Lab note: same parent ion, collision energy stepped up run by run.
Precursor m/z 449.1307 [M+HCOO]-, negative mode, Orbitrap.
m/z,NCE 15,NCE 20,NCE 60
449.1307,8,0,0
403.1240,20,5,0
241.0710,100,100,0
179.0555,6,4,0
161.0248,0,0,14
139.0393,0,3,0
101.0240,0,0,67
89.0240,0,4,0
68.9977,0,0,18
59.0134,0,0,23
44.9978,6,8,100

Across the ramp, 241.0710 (C11H13O6-) is the base peak at the low end and 44.9978 (CHO2-) at the high end.
Question: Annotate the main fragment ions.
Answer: 403.1240 C17H23O11-; 241.0710 C11H13O6-; 161.0248 C9H5O3-; 101.0240 C4H5O3-; 68.9977 C3HO2-; 59.0134 C2H3O2-; 44.9978 CHO2-
Question: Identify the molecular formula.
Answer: C17H24O11
Question: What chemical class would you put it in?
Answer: Terpene glycosides
Question: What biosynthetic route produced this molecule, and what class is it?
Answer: Terpenoids; Monoterpenoids; Iridoids monoterpenoids
Question: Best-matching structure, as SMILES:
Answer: COC(=O)C1=COC(OC2OC(CO)C(O)C(O)C2O)C2C(CO)=CC(O)C12
Question: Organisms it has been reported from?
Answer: Gardenia jasminoides, Mussaenda pubescens, Rothmannia macrophylla, among others
